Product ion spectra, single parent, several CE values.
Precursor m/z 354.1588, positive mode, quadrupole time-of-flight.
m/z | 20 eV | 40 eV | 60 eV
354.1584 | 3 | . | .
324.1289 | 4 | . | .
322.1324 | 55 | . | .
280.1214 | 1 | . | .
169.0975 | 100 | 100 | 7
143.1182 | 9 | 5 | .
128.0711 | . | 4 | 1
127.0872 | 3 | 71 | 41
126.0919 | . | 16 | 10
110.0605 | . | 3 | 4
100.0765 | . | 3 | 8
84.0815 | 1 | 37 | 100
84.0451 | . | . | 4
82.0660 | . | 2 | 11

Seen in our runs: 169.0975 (C8H13N2O2+) tops the low-energy scan, 84.0815 (C5H10N+) tops the high-energy scan.
Q: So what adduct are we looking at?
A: [M+H]+
Q: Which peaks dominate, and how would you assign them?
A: 322.1324 C16H21ClN3O2+, 169.0975 C8H13N2O2+, 127.0872 C6H11N2O+, 126.0919 C7H12NO+, 84.0815 C5H10N+, 82.0660 C5H8N+
Q: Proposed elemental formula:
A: C17H24ClN3O3
Q: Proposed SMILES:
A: COC(CNC(=O)N1CCCC(NC(C)=O)C1)c1ccc(Cl)cc1
